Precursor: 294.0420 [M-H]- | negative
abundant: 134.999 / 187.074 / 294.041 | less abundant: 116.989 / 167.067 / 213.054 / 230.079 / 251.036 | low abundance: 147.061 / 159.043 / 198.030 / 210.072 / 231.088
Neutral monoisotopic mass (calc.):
295.0490
Formula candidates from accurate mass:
C11H12F3NO3S (+0.9 ppm), C8H13F4NO4S (-2.9 ppm), C6H13ClF3N5OS (+3.8 ppm); 51 CHNOPSFCl formulas within 10 ppm
Which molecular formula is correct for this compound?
C11H12F3NO3S
Assigned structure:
CC(C(N)=O)S(=O)(=O)Cc1cccc(C(F)(F)F)c1
Instrument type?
Bruker timsTOF Pro 2
Collision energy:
20 eV
CCS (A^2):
156.4
